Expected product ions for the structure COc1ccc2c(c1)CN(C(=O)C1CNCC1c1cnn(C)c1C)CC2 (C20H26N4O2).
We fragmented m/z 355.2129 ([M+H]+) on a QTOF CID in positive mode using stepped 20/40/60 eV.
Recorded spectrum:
w 0-5%: 96.0447 190.0867
m 5-30%: 121.0757 123.0915 138.1031 147.0818 150.1029 162.0924 163.0874 164.1063 176.1072 192.1133 326.1864
s 30-100%: 109.0765 355.2131
CCS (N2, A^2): 186.5
